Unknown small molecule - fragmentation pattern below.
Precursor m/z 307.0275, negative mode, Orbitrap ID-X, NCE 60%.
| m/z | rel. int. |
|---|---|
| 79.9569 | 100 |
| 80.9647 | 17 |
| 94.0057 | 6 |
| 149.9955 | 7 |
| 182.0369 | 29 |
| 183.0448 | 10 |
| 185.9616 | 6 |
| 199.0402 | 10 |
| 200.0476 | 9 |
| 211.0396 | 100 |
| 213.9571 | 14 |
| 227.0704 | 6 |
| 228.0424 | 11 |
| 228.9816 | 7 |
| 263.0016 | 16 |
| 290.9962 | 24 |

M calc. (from [M-H]-): 307.0275 + 1.0073 = 308.0348 Da
Note: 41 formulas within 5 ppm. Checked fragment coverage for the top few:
C9H13ClN4O4S +0.6 ppm, 64%
C12H14F2O3S2 -1.5 ppm, 83%
C14H12O6S -2.2 ppm, 96%
C13H10FN2O4P -4.7 ppm, 61%
C14H12O6S is favoured by the fragmentation data (-2.2 ppm; RDBE 9).
Annotated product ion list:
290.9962 C13H7O6S-, loss of CH4
263.0016 C12H7O5S-, loss of C2H4O
228.9816 C8H5O6S-, loss of benzene (C6H6)
213.9571 C7H2O6S-, loss of C7H9
211.0396 C13H7O3-, loss of CH4O3S
183.0448 C12H7O2-, loss of C2H4O4S
182.0369 C12H6O2-, loss of C2H5O4S
80.9647 HO3S-, loss of C14H10O3
79.9569 O3S-, loss of C14H11O3; SO3 radical anion
Assign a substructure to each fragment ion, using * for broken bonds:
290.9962 *Oc1cc(O)c(C(=O)c2ccccc2)cc1S(=O)(=O)O
228.9816 *C(=O)c1cc(S(=O)(=O)O)c(OC)cc1O
213.9571 *Oc1cc(O)c(C(*)=O)cc1S(=O)(=O)O
211.0396 *Oc1cc(O)c(C(=O)c2ccccc2)cc1*
Identification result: Sulisobenzone (C14H12O6S) with SMILES COc1cc(O)c(C(=O)c2ccccc2)cc1S(=O)(=O)O.
Is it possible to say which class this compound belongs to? Benzophenones
